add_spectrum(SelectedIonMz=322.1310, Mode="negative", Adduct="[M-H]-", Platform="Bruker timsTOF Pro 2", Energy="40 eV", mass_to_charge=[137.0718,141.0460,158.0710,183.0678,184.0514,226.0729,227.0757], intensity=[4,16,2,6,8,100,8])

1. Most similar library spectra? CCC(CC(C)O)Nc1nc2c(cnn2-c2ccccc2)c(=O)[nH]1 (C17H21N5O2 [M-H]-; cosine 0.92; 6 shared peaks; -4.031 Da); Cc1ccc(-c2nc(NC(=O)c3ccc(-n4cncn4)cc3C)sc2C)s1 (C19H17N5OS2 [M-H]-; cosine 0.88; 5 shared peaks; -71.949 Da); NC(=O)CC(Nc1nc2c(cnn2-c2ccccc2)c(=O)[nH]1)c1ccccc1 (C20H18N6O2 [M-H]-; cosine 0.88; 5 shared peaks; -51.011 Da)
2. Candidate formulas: C17H17N5O2 (+0.2 ppm), C15H22N3O3P (-5.0 ppm), C15H16F3N5 (+7.7 ppm); 33 CHNOPSFCl formulas within 10 ppm
3. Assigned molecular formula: C17H17N5O2
4. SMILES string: O=c1[nH]c(NC2C=CC(CO)C2)nc2c1cnn2-c1ccccc1
